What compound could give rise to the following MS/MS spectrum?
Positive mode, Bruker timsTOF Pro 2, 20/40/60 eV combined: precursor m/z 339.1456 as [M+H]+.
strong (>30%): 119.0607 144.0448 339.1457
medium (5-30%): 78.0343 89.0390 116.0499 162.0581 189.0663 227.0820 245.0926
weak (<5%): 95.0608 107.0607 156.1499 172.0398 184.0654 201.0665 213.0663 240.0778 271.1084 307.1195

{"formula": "C18H18N4O3", "smiles": "COC1CC(c2ncc[nH]2)N(C(=O)c2cc(=O)c3ccccc3[nH]2)C1"}
